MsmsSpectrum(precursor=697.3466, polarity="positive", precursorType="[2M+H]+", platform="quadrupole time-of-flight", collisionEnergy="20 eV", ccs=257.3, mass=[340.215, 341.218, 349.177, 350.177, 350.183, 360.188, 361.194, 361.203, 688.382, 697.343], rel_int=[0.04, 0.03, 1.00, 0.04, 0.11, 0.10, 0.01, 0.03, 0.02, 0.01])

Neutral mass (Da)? 348.1699
Predicted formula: C19H20N6O
